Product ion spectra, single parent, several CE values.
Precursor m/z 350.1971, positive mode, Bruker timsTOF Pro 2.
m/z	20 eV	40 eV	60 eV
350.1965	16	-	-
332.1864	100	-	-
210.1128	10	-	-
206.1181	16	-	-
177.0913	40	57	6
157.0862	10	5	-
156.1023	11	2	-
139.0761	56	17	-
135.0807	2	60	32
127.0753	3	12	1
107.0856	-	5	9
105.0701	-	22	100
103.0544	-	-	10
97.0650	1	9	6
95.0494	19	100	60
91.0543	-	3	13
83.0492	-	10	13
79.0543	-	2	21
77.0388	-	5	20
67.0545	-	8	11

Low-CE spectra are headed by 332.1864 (C19H26NO4+); high-CE spectra are headed by 105.0701 (C8H9+).
Selected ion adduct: [M+H]+
For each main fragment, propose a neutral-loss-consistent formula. 332.1864 C19H26NO4+, 206.1181 C12H16NO2+, 177.0913 C11H13O2+, 156.1023 C8H14NO2+, 139.0761 C8H11O2+, 135.0807 C9H11O+, 127.0753 C7H11O2+, 105.0701 C8H9+
Formula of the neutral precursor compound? C19H27NO5
Compound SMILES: Cc1cccc(OCCC(=O)NCC(C(=O)O)C2CCOCC2)c1C
